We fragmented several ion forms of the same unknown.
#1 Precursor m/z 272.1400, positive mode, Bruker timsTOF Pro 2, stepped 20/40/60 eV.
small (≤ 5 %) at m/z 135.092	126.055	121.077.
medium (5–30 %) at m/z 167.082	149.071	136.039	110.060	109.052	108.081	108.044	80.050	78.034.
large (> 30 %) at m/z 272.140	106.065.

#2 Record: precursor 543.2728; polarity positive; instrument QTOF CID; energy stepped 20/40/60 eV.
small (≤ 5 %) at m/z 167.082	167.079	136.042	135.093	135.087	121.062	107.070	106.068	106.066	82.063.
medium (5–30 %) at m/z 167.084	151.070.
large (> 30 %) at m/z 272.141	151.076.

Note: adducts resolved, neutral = 271.1327 from 272.1400 as [M+H]+, 271.1328 from 543.2728 as [2M+H]+.
1. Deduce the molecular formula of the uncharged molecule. C15H17N3O2
2. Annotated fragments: from the [M+H]+ precursor, 167.082 C8H11N2O2+, 149.071 C8H9N2O+, 109.052 C6H7NO+, 106.065 C7H8N+, 80.050 C5H6N+
3. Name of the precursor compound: N,1-dimethyl-2-oxo-N-[1-(pyridin-3-yl)ethyl]-1,2-dihydropyridine-4-carboxamide
4. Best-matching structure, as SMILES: CC(c1cccnc1)N(C)C(=O)c1ccn(C)c(=O)c1
